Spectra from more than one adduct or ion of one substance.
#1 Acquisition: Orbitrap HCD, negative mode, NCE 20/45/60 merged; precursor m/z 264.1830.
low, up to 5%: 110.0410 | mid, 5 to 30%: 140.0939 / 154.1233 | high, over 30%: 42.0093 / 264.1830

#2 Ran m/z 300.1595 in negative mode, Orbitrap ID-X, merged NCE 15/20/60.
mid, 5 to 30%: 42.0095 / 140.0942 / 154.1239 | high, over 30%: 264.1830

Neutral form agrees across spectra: 265.1903 from 264.1830 as [M-H]-; 265.1901 from 300.1595 as [M+Cl]-.
- Candidate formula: C13H23N5O
- Determine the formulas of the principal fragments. from the [M-H]- precursor, 154.1233 C9H16NO-; 140.0939 C5H10N5-
- Deduced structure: CC(CN(C)C(=O)C1CCCC1(C)C)c1nn[nH]n1
